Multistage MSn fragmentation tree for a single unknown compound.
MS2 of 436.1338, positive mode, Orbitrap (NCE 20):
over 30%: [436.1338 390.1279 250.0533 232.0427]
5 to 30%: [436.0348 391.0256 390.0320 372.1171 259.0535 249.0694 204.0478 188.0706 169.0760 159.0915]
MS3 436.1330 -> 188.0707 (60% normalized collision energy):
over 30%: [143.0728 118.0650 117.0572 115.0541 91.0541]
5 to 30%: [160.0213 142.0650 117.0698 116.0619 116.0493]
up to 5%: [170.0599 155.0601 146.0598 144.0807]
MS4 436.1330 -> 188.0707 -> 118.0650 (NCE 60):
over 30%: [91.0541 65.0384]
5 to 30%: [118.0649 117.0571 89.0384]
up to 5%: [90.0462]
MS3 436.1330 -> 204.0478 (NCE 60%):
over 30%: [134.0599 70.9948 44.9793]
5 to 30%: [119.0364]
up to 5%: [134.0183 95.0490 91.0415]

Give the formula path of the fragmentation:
C23H22N3O4S+ -(C12H12N2O2S)-> C11H10NO2+ -(C3H2O2)-> C8H8N+
C23H22N3O4S+ -(C12H12N2O3)-> C11H10NOS+
- Determine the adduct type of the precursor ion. [M+H]+
- Formula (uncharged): C23H21N3O4S
- Which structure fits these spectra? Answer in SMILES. COc1ccc(-c2nc(CC(=O)NC(Cc3c[nH]c4ccccc34)C(=O)O)cs2)cc1
